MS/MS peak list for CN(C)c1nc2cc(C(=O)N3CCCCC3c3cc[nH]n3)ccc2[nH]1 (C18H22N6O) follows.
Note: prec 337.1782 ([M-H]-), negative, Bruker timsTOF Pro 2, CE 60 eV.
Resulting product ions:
144.0568 10
159.0795 100
215.0934 6
Collision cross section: 206.6
